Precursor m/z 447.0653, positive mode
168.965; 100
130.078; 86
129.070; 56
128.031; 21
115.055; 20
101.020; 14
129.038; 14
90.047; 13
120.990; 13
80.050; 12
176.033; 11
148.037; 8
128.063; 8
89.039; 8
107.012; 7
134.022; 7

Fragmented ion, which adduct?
[M+H]+
Give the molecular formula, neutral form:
C17H18BrF3N4O2
Write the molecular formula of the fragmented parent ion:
C17H19BrF3N4O2+
Best-matching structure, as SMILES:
O=C(NCC(CO)Cc1ccc(Br)cc1)c1nnn(C2CC2)c1C(F)(F)F
Instrument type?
Bruker timsTOF Pro 2
Energy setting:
60 eV
Collision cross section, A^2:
188.6
